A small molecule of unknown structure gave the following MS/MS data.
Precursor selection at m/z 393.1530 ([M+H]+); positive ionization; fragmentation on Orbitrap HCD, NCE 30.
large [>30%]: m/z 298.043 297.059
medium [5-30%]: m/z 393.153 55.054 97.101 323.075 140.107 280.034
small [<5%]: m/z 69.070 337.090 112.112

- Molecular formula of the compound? C19H19F3N4O2
- Which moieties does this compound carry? amide, piperidine, furan, pyrazole, pyrimidine, trifluoromethyl
- Report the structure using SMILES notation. CC1CCCC(C)N1C(=O)c1cc2nc(-c3ccco3)cc(C(F)(F)F)n2n1
